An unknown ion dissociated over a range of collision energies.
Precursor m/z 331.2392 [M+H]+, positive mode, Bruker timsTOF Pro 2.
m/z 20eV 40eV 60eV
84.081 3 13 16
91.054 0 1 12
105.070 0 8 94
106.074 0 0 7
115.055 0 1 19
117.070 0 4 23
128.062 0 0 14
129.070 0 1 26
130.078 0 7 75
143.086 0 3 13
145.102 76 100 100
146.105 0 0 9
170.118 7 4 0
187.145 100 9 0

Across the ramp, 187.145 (C9H19N2O2+) is the base peak at the low end and 145.102 (C11H13+) at the high end.
1. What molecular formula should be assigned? C20H30N2O2
2. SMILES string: COCCC(=O)N1CCC(NC2c3cc(C)ccc3CC2C)CC1
